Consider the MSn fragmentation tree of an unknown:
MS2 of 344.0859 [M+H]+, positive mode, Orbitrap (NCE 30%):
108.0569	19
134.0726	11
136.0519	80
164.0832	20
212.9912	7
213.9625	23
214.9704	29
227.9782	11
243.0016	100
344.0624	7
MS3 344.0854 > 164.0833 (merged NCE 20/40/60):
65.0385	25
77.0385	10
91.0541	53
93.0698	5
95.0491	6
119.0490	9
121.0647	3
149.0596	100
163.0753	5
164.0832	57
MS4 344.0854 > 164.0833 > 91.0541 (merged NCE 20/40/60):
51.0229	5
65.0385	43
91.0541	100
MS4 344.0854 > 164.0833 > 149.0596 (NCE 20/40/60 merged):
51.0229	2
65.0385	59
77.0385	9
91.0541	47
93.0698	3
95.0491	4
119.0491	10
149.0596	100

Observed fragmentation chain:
C15H23BrNO3+ -(C5H11BrNO)-> C10H12O2+ -(CH3)-> C9H9O2+
{"formula": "C15H22BrNO3", "smiles": "CCOc1c(CNCC2CCCO2)cc(Br)cc1OC"}
